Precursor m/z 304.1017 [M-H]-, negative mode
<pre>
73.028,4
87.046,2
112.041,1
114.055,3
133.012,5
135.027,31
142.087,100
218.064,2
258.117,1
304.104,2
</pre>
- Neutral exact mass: 305.1086
- Based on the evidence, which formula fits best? C16H19NO3S
- Annotate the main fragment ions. 142.087 C7H12NO2-; 135.027 C8H7S-; 133.012 C8H5S-; 114.055 C5H8NO2-; 73.028 C3H5O2-
- Which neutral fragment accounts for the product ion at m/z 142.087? C9H6OS
- Which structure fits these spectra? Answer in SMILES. CC(CN(C(=O)C1CSc2ccccc21)C1CC1)C(=O)O
- MS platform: Bruker timsTOF Pro 2
- Collision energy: 20/40/60 eV combined
- CCS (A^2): 254.0
